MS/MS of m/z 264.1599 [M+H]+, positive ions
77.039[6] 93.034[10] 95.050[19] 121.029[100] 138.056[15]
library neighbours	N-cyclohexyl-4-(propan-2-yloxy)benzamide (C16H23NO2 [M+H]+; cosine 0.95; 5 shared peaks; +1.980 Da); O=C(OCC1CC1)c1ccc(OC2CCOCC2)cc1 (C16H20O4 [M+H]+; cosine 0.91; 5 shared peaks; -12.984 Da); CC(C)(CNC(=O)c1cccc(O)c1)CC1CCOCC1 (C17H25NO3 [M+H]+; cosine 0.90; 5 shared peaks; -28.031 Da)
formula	C15H21NO3
precursor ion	C15H22NO3+
fragments	138.056 C7H8NO2+, 121.029 C7H5O2+, 95.050 C6H7O+, 93.034 C6H5O+, 77.039 C6H5+
diagnostic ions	77.039 = phenyl
name	4-[3-(tert-butoxy)cyclobutoxy]benzamide
smiles	C1C(Oc2ccc(C(N)=O)cc2)CC1OC(C)(C)C
instrument	Bruker timsTOF Pro 2
collision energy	40 eV
ccs	271.3
